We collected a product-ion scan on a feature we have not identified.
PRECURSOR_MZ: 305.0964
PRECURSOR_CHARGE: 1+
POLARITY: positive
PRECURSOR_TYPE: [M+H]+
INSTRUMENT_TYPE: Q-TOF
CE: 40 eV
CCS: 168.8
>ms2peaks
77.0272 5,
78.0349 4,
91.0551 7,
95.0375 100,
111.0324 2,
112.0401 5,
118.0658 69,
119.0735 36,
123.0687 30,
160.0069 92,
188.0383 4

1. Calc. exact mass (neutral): 304.0882
2. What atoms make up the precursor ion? C15H17N2O3S+
3. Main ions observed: 160.0069 C5H6NO3S+, 118.0658 C8H8N+, 95.0375 C5H5NO+
4. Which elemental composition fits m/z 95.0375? C5H5NO+
5. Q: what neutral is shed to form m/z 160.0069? C10H11N
6. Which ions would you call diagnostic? 91.0551 = benzyl/tropylium
7. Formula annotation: C15H16N2O3S
8. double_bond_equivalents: 9
9. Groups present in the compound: aniline nitrogen, sulfonamide, benzene ring, pyridine
10. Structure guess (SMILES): CCOc1ccc(S(=O)(=O)N2CCc3ccccc32)cn1
11. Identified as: 1-[(6-ethoxypyridin-3-yl)sulfonyl]-2,3-dihydro-1H-indole
